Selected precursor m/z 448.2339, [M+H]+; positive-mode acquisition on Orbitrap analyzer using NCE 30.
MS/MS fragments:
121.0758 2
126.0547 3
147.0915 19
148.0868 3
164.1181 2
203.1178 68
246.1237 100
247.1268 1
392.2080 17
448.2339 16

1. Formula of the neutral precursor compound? C25H29N5O3
2. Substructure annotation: amide, lactam, benzene ring, pyridine, piperazine
3. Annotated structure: CCC(=O)N1CCc2cc(N3CC(C(=O)N4CCN(c5ccccn5)CC4)CC3=O)ccc21
4. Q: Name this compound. 1-(1-PROPANOYL-2,3-DIHYDRO-1H-INDOL-5-YL)-4-[4-(PYRIDIN-2-YL)PIPERAZINE-1-CARBONYL]PYRROLIDIN-2-ONE
